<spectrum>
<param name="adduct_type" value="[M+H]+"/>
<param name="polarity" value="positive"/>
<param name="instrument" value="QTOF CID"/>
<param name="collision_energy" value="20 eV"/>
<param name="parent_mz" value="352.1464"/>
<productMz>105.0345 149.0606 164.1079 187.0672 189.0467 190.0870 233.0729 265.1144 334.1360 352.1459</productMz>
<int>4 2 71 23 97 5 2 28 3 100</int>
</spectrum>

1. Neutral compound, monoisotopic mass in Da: 351.1383
2. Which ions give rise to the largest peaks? 190.0870 C11H12NO2+; 189.0467 C10H6FN2O+
3. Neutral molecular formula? C20H18FN3O2
4. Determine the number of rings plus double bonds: 13
5. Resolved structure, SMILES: O=C(c1c[nH]nc1-c1ccc(F)cc1)N1CCOC(c2ccccc2)C1
